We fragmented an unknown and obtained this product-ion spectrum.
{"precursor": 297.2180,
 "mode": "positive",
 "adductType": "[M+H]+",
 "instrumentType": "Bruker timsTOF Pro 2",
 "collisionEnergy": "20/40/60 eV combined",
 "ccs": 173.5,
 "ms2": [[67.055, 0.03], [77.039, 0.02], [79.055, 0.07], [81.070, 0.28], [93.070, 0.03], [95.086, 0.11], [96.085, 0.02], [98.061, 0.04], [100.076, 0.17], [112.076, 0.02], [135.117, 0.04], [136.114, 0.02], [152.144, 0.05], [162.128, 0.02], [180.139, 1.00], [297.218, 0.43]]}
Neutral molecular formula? C16H28N2O3. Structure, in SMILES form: O=C(NCC1COCCO1)N1CCCC1C1CCCCC1.
